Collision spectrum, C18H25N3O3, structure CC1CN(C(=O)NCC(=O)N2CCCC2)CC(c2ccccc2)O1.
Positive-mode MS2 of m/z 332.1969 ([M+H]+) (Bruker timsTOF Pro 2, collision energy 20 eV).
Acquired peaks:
72.0810 24 C4H10N+
121.0647 4 C8H9O+
155.0817 100 C7H11N2O2+
160.1121 4 C11H14N+
178.1230 49 C11H16NO+
204.1022 30 C12H14NO2+
233.1290 13 C13H17N2O2+
261.1239 70 C14H17N2O3+
332.1976 9 C18H26N3O3+
